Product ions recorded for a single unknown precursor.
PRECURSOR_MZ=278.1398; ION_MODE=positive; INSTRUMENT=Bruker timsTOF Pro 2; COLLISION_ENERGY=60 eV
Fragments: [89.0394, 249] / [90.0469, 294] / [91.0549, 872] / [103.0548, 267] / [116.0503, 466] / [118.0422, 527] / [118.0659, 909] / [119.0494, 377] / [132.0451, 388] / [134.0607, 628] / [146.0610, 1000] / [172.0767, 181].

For [M+H]+ the neutral molecule weighs 278.1398 - 1.0073 = 277.1325.
Mass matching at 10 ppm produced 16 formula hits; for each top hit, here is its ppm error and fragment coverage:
C16H15N5 -0.8 ppm, 50%
C15H19NO4 +4.0 ppm, 100%
C13H16FN5O -4.9 ppm, 100%
C15H20ClN3 -7.4 ppm, 84%
C16H20FNS +8.9 ppm, 50%
Rather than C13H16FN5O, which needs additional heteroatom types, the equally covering C15H19NO4 is selected (+4.0 ppm, RDBE 7).
Product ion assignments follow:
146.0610 C9H8NO+, loss of C6H12O3
134.0607 C8H8NO+, loss of C7H12O3
132.0451 C8H6NO+, loss of C7H14O3
118.0659 C8H8N+, loss of C7H12O4
118.0422 C8H6O+, loss of C7H14NO3
116.0503 C8H6N+, loss of C7H14O4
91.0549 C7H7+, loss of C8H13NO4; benzyl/tropylium
Assign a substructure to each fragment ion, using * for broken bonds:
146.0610 *CN1Cc2ccccc2C1=O
134.0607 *N1Cc2ccccc2C1=O
132.0451 *N1Cc2ccccc2C1=O
118.0422 *Cc1ccccc1C(*)=O
With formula C15H19NO4, the structure that explains the spectrum is CC(C)OC(=O)C(C)(O)CN1Cc2ccccc2C1=O.
